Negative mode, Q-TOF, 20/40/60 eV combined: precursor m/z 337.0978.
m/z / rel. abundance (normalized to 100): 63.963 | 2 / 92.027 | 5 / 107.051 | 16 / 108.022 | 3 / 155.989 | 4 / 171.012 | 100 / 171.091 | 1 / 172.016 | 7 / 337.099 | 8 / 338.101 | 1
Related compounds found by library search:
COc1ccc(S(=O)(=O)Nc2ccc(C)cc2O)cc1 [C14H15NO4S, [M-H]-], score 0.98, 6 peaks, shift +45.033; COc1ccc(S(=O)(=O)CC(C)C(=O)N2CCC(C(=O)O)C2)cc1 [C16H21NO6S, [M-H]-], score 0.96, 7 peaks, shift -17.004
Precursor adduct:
[M-H]-
Formula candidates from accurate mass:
C8H17F3N4O7 (+0.4 ppm), C14H18N4O4S (+0.6 ppm), C15H14N8S (-3.4 ppm), C16H25Cl2FS (+3.8 ppm), C12H20F5O3P (-5.8 ppm); 80 CHNOPSFCl formulas within 10 ppm
From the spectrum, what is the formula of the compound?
C14H18N4O4S
Assigned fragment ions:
171.012 C7H7O3S-; 108.022 C4H2N3O-; 107.051 C7H7O-
Translate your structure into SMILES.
COc1ccc(S(=O)(=O)Nc2c(C(C)C)n[nH]c2C(N)=O)cc1
Name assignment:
4-(4-methoxybenzenesulfonamido)-3-(propan-2-yl)-1H-pyrazole-5-carboxamide
